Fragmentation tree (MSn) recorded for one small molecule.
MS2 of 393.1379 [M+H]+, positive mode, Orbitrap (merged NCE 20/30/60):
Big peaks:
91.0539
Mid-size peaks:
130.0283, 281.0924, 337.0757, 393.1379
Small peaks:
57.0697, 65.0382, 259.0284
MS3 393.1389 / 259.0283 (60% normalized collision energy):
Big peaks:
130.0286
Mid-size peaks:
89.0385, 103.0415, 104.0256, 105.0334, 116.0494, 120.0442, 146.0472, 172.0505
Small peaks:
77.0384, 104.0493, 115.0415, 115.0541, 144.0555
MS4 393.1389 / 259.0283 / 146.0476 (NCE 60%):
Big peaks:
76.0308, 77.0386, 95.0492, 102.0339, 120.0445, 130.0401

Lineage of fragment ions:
C21H21N4O2S+, minus C10H14 gives C11H7N4O2S+, minus C3HN2OS gives C8H6N2O+
1. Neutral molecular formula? C21H20N4O2S
2. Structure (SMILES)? CCC(C)Sc1nnc(-c2nn(Cc3ccccc3)c(=O)c3ccccc23)o1
